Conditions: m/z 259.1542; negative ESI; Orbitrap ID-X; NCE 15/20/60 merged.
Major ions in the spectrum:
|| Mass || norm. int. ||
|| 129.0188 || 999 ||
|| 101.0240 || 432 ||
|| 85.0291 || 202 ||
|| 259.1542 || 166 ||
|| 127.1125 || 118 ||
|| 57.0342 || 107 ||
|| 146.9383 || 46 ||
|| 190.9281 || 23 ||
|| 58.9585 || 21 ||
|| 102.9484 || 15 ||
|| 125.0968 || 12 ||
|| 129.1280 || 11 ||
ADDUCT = [M-H]-
FORMULA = C13H24O5
SMILES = CCCCCCCCOC(=O)C(O)CCC(=O)O
